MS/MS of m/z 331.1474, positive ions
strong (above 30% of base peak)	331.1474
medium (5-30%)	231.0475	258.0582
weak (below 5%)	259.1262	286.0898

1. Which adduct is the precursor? [M+H]+
2. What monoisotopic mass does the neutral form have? 330.1402
3. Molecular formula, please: C18H22N2O2S
4. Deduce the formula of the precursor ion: C18H23N2O2S+
5. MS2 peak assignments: 286.0898 C16H16NO2S+; 258.0582 C14H12NO2S+; 231.0475 C13H11O2S+
6. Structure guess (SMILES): CCOC(=O)C(C#N)(CCN(C)C)c1csc2ccc(C)cc12
7. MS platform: Orbitrap ID-X
8. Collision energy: NCE 20%
